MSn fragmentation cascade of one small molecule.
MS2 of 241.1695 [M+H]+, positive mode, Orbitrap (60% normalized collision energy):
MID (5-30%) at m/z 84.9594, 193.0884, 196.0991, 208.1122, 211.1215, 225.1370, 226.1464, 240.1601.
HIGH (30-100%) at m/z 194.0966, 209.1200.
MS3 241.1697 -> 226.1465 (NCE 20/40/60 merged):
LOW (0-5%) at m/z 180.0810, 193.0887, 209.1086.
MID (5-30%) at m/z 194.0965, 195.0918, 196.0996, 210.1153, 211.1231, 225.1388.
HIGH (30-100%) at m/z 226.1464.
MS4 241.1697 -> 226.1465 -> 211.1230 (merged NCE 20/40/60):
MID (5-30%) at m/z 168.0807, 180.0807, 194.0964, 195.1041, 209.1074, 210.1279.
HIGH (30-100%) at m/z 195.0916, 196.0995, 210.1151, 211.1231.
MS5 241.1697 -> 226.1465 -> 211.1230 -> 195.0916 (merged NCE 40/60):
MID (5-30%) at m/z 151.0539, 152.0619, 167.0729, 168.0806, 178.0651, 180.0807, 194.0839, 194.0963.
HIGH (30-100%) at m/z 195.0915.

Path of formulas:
C16H21N2+ -(CH3)-> C15H18N2+ -(CH3)-> C14H15N2+ -(CH4)-> C13H11N2+
1. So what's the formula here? C16H20N2
2. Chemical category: Benzenoids > Benzene and substituted derivatives > Biphenyls and derivatives
3. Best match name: 3,3',5,5'-Tetramethylbenzidine
4. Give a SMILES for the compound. Cc1cc(-c2cc(C)c(N)c(C)c2)cc(C)c1N
